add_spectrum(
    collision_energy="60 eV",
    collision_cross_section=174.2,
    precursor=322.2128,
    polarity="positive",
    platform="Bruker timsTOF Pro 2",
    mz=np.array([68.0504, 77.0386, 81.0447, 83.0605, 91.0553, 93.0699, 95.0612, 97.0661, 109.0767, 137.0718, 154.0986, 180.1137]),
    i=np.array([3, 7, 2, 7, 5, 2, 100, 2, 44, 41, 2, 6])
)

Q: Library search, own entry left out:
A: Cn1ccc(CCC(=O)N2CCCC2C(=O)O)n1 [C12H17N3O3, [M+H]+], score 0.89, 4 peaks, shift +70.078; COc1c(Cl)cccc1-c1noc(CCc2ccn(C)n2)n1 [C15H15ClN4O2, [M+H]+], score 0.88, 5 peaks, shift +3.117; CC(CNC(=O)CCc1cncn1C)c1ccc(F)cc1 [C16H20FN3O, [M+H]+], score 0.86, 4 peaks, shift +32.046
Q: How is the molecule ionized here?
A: [M+H]+
Q: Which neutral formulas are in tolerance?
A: C17H27N3O3 (+0.9 ppm), C15H32NO4P (-4.3 ppm), C10H24FN9O2 (+5.7 ppm), C15H24FN7 (-6.8 ppm); 15 CHNOPSFCl formulas within 10 ppm
Q: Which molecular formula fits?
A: C17H27N3O3
Q: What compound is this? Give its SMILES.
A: CCOC1CC(NC(=O)CCc2cncn2C)C12CCOCC2
